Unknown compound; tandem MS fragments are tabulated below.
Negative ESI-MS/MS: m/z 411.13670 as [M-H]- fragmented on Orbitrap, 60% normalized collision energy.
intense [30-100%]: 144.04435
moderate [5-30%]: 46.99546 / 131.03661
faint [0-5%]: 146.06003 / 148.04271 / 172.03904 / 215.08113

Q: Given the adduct [M-H]-, what is the neutral mass? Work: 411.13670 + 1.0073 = 412.1440 Da.
88 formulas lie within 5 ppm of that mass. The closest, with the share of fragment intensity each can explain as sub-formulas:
C15H21FN8O3S -0.4 ppm, 100%
C16H25N6O3PS -1.6 ppm, 100%
C20H23F3N2O2S +1.8 ppm, 100%
C17H25ClN6O2S -2.1 ppm, 100%
C22H24N2O4S -4.1 ppm, 100%
Tie-break: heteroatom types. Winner C22H24N2O4S (-4.1 ppm, RDBE 12); runner-up C15H21FN8O3S needs more element kinds.
Consistent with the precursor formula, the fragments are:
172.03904 C10H6NO2-, loss of C12H17NO2S
146.06003 C9H8NO-, loss of C13H15NO3S
144.04435 C9H6NO-, loss of C13H17NO3S
131.03661 C8H5NO-, loss of C14H18NO3S
46.99546 CH3S-, loss of C21H20N2O4
Substructures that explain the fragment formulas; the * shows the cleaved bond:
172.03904 *Oc1ccc2c(ccn2CC(*)=O)c1
131.03661 *Oc1ccc2c(ccn2*)c1
Pretty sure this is CSCCC(NC(=O)Cn1ccc2cc(OCc3ccccc3)ccc21)C(=O)O - formula checks out as C22H24N2O4S.
Stereo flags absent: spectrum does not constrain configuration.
